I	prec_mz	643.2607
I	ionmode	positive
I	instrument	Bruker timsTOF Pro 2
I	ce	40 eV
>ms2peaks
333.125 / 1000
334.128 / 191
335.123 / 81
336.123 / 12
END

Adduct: [2M+Na]+
Formula: C15H22N2O3S
Rdbe: 6
